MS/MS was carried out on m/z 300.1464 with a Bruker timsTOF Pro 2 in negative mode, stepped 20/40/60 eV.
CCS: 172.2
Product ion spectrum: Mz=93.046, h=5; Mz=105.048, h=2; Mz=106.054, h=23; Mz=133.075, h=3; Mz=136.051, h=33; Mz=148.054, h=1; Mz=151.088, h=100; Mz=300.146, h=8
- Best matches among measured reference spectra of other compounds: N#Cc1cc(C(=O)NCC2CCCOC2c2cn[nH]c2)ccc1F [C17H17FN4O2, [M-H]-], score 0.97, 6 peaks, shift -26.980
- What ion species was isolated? [M-H]-
- Computed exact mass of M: 301.1539
- Possible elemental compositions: C15H19N5O2 (-0.7 ppm), C12H25F2NO3S (+4.5 ppm), C13H24N3O3P (-6.1 ppm); 22 CHNOPSFCl formulas within 10 ppm
- Identify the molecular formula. C15H19N5O2
- Identify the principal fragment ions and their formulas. 151.088 C8H11N2O-, 136.051 C6H6N3O-, 106.054 C6H6N2-, 93.046 C5H5N2-
- Loss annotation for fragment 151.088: C7H7N3O
- What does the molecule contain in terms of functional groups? amide, pyrazole, pyrimidine
- Identify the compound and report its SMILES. Cc1ncncc1C(=O)NCC1CCCOC1c1cn[nH]c1
- Compound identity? 4-methyl-N-{[(2R,3S)-2-(1H-pyrazol-4-yl)oxan-3-yl]methyl}pyrimidine-5-carboxamide
